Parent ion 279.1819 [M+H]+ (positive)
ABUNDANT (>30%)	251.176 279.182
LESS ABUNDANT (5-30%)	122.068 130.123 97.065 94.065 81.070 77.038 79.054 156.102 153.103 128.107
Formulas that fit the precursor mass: C14H22N4O2 (+1.2 ppm), C9H23ClN8 (+4.3 ppm), C13H27ClN2O2 (-5.3 ppm); 7 CHNOPSFCl formulas within 10 ppm
What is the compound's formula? C14H22N4O2
Main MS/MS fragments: 156.102 C8H14NO2+; 130.123 C7H16NO+; 128.107 C7H14NO+; 97.065 C6H9O+; 94.065 C6H8N+; 81.070 C6H9+; 79.054 C6H7+
Calculate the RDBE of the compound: 6
Functional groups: amide
SMILES: CN(CC1CCCCO1)C(=O)C1CCc2[nH]nnc2C1
MS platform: Bruker timsTOF Pro 2
CE: stepped 20/40/60 eV
Collision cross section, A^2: 169.8
